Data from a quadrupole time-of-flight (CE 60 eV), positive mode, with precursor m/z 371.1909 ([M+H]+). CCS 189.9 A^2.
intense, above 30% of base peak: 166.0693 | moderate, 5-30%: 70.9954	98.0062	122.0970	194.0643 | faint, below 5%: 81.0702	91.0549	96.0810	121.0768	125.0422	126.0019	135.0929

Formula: C20H26N4OS
Smiles: Cc1nc(C2CCCC2)sc1C(=O)N1CCCN(c2ccccn2)CC1
Name: 1-(2-cyclopentyl-4-methyl-1,3-thiazole-5-carbonyl)-4-(pyridin-2-yl)-1,4-diazepane
